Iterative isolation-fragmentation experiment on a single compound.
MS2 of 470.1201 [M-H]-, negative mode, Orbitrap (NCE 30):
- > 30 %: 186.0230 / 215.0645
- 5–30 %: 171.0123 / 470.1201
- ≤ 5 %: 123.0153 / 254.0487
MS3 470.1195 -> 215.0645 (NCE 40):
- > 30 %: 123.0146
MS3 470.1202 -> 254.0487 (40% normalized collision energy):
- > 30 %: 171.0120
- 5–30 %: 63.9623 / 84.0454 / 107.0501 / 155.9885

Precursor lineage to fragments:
C23H24N3O4S2- -(C11H13NO4S)-> C12H11N2S-
C23H24N3O4S2- -(C12H12N2S)-> C11H12NO4S-
Question: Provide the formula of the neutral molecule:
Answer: C23H25N3O4S2
Question: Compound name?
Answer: BI-6C9
Question: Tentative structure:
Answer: COc1ccc(S(=O)(=O)NCCCC(=O)Nc2ccc(Sc3ccc(N)cc3)cc2)cc1
